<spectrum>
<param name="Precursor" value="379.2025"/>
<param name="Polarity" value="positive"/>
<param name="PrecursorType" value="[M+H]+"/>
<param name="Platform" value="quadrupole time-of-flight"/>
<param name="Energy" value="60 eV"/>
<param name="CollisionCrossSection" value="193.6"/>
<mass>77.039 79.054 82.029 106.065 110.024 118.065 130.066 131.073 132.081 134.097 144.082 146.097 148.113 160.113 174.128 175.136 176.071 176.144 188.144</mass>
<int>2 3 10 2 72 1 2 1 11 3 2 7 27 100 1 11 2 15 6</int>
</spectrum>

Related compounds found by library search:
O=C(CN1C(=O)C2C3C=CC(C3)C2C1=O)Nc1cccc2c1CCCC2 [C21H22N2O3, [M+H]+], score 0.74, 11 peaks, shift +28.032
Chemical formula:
C23H26N2O3
Candidate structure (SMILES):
CC(C)c1ccc2c(c1)CCCN2C(=O)CN1C(=O)C2C3C=CC(C3)C2C1=O
